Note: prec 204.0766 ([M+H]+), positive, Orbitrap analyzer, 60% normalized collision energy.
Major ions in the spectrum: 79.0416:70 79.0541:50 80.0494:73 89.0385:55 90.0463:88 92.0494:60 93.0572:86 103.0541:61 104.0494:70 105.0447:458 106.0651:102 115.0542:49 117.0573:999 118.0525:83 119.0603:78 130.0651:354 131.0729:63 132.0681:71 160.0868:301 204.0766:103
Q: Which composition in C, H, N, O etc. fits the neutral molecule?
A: C10H9N3O2
Q: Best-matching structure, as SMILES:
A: c1c(-c2ccncc2)nn(C)c1C(=O)O
